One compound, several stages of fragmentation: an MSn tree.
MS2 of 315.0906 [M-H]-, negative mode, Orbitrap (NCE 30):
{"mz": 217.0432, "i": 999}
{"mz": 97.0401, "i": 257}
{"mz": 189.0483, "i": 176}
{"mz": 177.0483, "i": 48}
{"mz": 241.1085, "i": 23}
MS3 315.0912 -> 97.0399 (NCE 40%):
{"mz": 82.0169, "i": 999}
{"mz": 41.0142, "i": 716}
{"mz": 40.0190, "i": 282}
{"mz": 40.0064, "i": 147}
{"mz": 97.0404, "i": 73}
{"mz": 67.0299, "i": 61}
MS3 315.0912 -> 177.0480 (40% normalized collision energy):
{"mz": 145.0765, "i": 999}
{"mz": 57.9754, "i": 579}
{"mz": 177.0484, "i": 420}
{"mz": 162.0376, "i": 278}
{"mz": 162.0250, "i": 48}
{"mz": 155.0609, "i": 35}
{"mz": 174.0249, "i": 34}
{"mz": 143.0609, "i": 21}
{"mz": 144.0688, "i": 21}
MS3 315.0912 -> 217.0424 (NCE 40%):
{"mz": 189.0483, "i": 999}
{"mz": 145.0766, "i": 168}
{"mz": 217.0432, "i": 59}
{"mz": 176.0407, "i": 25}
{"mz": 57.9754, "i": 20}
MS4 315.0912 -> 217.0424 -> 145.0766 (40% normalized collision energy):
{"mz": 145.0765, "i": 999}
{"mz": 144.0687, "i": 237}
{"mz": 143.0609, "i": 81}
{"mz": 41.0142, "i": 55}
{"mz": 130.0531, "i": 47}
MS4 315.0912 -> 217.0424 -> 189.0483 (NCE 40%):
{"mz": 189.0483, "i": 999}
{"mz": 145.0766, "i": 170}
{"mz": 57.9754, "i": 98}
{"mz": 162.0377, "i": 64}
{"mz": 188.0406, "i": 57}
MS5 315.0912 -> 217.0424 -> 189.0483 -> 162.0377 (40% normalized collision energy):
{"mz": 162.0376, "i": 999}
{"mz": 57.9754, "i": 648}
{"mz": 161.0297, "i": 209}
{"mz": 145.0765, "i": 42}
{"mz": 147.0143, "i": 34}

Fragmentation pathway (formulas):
C15H15N4O2S- -(C11H10N2OS)-> C4H5N2O-
C15H15N4O2S- -(C6H6N2O2)-> C9H9N2S-
Formula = C15H16N4O2S
Smiles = Cc1cc(NC(=O)CSc2nc3cc(C)c(C)cc3[nH]2)no1
